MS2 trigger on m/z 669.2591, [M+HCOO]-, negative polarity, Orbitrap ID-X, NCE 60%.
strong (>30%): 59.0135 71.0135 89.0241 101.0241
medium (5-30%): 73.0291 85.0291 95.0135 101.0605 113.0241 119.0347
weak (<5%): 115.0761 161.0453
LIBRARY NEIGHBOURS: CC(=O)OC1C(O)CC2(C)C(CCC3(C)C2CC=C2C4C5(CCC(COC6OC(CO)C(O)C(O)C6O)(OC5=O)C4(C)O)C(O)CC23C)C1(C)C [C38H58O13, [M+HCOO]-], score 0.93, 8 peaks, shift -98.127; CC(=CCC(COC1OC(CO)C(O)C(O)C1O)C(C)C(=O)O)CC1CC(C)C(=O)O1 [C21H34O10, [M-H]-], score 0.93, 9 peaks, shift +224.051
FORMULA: C27H44O16
RDBE: 6
